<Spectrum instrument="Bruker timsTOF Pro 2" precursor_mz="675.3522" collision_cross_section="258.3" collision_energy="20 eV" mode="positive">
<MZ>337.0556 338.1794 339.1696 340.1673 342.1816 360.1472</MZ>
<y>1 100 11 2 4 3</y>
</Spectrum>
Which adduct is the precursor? [2M+H]+
Neutral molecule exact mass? 337.1712
Formula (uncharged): C18H27NO3S
Formula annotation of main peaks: 338.1794 C18H28NO3S+
